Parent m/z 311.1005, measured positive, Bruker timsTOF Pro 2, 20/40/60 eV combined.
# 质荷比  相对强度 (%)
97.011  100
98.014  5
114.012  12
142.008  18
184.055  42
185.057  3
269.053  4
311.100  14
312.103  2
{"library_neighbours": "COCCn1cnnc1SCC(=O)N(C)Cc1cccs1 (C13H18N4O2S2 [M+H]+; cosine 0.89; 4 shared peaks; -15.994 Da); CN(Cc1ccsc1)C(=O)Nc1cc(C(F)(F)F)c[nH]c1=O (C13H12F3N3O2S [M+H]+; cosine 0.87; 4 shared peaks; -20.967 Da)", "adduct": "[M+H]+", "candidate_formulas": "C7H16Cl2N10 (-1.4 ppm), C14H24Cl2OS (+2.4 ppm), C13H18N4OS2 (+3.3 ppm), C17H14N2O4 (-6.9 ppm); 59 CHNOPSFCl formulas within 10 ppm", "formula": "C13H18N4OS2", "fragments": "269.053 C10H13N4OS2+, 184.055 C7H10N3OS+, 142.008 C4H4N3OS+, 114.012 C3H4N3S+, 97.011 C5H5S+", "rdbe": "7", "smiles": "CC(C)n1cnnc1SCC(=O)N(C)Cc1cccs1"}
